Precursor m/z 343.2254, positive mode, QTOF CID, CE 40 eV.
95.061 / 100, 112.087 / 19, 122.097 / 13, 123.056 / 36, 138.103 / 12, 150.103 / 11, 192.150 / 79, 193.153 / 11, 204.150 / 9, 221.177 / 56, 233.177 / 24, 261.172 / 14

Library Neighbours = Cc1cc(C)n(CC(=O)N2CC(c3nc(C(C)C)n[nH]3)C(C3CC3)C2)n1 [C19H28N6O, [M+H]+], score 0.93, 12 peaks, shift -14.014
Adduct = [M+H]+
Candidate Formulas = C17H30F4O2 (-0.2 ppm), C18H26N6O (+3.8 ppm), C17H30N2O5 (+7.7 ppm); 24 CHNOPSFCl formulas within 10 ppm
Formula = C18H26N6O
Smiles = Cc1ccn(CC(=O)N2CC(c3nc(C(C)C)n[nH]3)C(C3CC3)C2)n1
